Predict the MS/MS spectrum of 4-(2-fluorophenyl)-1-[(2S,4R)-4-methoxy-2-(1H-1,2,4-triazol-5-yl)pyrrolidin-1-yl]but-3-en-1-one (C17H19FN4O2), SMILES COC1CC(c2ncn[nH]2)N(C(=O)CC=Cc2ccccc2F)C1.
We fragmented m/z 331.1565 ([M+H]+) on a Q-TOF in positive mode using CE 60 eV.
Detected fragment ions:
{"peakList": [[115.055,100],[135.061,63,"C9H8F+"],[109.045,56,"C7H6F+"],[133.045,56,"C9H6F+"],[70.041,51,"C2H4N3+"],[120.056,50],[68.050,41,"C4H6N+"],[100.077,14,"C5H10NO+"]]}
CCS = 178.8
